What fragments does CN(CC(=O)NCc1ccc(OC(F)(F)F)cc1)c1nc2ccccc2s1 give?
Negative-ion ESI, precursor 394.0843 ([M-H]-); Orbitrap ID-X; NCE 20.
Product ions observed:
[mz 84.9905 abund 4 (CF3O-), mz 134.0071 abund 18 (C7H4NS-), mz 163.0337 abund 38 (C8H7N2S-), mz 177.0495 abund 3 (C9H9N2S-), mz 186.0174 abund 2, mz 216.0281 abund 7 (C9H5F3NO2-), mz 230.0437 abund 4 (C10H7F3NO2-), mz 394.0858 abund 100 (C18H15F3N3O2S-)]
